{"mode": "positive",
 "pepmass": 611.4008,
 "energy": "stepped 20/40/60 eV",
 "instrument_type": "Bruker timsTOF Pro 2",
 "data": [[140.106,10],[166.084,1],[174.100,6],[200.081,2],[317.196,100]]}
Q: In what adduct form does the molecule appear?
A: [2M+Na]+
Q: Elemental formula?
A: C15H26N4O2
Q: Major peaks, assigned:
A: 174.100 C8H13N3Na+, 140.106 C6H15NNaO+
Q: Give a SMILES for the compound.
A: Cc1ccc(NC(=O)NC(CO)C(C)(C)C)c(N(C)C)n1
